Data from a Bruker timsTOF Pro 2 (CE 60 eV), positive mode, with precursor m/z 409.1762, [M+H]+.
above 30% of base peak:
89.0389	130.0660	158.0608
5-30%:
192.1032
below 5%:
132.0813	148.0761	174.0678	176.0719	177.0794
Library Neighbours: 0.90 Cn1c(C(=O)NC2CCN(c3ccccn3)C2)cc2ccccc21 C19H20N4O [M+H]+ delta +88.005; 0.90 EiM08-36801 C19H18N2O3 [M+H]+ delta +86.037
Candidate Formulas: C23H24N2O5 (+1.0 ppm), C10H29ClN8O5S (+4.7 ppm), C11H30FN6O5PS (-7.5 ppm), C13H28N8O3S2 (-9.0 ppm); 145 CHNOPSFCl formulas within 10 ppm
Formula: C23H24N2O5
Name: 2-[6,7-dimethoxy-2-(1-methyl-1H-indole-2-carbonyl)-1,2,3,4-tetrahydroisoquinolin-1-yl]acetic acid
Smiles: COc1cc2c(cc1OC)C(CC(=O)O)N(C(=O)c1cc3ccccc3n1C)CC2
